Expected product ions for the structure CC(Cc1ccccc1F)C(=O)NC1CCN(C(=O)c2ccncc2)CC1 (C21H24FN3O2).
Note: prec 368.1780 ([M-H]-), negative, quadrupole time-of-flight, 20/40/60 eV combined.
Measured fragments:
368.178:169[C21H23FN3O2-] 348.173:999[C21H22N3O2-] 160.077:469[C10H10NO-] 158.061:305[C10H8NO-] 144.046:54 121.041:101
Collision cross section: 192.9
